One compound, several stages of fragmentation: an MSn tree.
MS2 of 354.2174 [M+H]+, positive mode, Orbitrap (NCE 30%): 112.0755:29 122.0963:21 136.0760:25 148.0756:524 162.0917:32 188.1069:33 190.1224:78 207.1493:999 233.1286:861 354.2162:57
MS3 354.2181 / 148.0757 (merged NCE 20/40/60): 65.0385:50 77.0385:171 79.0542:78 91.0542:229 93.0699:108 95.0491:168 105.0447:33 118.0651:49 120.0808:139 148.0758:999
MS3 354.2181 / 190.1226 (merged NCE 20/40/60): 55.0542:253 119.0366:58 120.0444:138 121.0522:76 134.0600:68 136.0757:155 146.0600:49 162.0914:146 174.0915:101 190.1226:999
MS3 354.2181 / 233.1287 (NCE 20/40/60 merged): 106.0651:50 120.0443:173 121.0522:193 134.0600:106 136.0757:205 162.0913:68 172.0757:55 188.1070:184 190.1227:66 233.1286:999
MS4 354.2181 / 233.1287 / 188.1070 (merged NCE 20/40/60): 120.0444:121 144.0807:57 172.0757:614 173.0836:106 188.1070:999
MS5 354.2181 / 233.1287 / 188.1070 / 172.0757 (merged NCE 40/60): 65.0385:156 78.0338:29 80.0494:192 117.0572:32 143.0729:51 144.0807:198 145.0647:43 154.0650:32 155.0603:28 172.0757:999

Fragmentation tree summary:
C21H28N3O2+, minus C12H18N2O gives C9H10NO+
C21H28N3O2+, minus C9H12N2O gives C12H16NO+
C21H28N3O2+, minus C8H11N gives C13H17N2O2+, minus CH3NO gives C12H14NO+, minus CH4 gives C11H10NO+
FORMULA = C21H27N3O2
SMILES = COc1ccccc1N1CCC(CNC(=O)c2cc3c([nH]2)CCCC3)C1
